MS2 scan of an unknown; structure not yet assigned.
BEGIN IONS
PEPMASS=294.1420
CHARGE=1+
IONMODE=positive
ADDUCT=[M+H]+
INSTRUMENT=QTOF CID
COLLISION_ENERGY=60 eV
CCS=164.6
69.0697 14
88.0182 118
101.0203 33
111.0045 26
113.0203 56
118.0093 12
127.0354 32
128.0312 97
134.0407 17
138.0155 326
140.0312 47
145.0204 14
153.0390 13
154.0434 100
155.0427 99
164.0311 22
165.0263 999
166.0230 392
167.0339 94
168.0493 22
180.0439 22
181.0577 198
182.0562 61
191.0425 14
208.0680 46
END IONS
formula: C15H17F2N3O
smiles: OCCN(c1cnc2cc(F)c(F)cc2n1)C1CCCC1
name: 2-[cyclopentyl(6,7-difluoroquinoxalin-2-yl)amino]ethan-1-ol
